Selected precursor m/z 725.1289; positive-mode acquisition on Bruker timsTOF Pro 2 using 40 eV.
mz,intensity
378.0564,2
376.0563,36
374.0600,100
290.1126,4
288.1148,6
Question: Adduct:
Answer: [2M+Na]+
Question: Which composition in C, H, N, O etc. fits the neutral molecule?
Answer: C17H18ClNO3S
Question: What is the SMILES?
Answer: O=S(=O)(Cc1ccccc1Cl)N1CCc2ccccc2C1CO
